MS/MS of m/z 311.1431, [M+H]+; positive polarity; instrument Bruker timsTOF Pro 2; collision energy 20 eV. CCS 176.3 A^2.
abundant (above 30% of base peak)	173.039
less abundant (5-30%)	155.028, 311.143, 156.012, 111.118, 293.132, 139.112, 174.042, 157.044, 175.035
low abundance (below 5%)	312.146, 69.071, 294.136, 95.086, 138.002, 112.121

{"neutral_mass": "310.1351", "precursor_ion": "C15H23N2O3S+", "fragments": "293.132 C15H21N2O2S+, 175.035 C9H7N2S+, 157.044 C6H9N2OS+, 156.012 C6H6NO2S+, 155.028 C6H7N2OS+, 139.112 C9H15O+, 111.118 C8H15+", "neutral_losses": "H2O (water) to 293.132", "formula": "C15H22N2O3S", "rdbe": "6", "groups": "carboxylic acid, amide, thiazole", "smiles": "Cc1sc(CNC(=O)CC2CCCC(C)C2)nc1C(=O)O"}
